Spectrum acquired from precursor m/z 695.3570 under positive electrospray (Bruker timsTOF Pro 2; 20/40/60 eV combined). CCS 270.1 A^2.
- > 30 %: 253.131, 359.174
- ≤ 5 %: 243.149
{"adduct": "[2M+Na]+", "formula": "C21H24N2O2", "smiles": "O=C(C1Cc2ccccc2O1)N(CC1CCCCC1)c1ccccn1"}
